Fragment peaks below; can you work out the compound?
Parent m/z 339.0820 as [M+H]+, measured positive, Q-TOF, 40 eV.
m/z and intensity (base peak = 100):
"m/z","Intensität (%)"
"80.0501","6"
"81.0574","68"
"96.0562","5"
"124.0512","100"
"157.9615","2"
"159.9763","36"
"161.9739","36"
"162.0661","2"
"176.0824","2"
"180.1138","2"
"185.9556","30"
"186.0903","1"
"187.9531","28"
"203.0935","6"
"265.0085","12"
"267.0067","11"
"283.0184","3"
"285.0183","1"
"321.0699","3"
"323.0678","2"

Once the [M+H]+ adduct is accounted for, M = 339.0820 - 1.0073 = 338.0747 Da.
The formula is C14H19BrN4O (+1.5 ppm, RDBE 7).
Formulas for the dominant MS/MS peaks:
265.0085 C10H10BrN4+, loss of C4H10O
203.0935 C10H11N4O+, loss of C4H9Br
185.9556 C6H5BrNO+, loss of C8H15N3
159.9763 C5H7BrN+, loss of C9H13N3O
124.0512 C5H6N3O+, loss of C9H14BrN
81.0574 C5H7N+, loss of C9H13BrN3O
80.0501 C5H6N+, loss of C9H14BrN3O
Fragmentation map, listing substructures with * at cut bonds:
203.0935 *c1cc(C(=O)Nc2cc(C)n(*)n2)n(C)c1
185.9556 *C(=O)c1cc(Br)cn1C
159.9763 *c1cc(Br)cn1C
124.0512 *C(=O)Nc1cc(C)n(*)n1
Structure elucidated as CCC(C)n1nc(NC(=O)c2cc(Br)cn2C)cc1C; its formula is C14H19BrN4O.
